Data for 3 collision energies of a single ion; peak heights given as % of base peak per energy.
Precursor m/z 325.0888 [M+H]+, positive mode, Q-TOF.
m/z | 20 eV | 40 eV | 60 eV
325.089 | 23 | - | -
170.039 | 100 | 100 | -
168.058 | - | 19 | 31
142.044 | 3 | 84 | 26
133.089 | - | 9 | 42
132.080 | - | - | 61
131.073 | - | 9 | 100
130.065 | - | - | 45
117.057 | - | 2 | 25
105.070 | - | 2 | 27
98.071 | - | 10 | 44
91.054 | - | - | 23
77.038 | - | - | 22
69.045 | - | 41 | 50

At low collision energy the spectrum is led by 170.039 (C6H8N3OS+); at high energy, 131.073 (C9H9N+) takes over.
Q: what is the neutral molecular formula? C14H17ClN4OS
Proposed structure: c1(SCC(=O)Nc2c(C)cc(C)cc2Cl)nnc(C)n1C
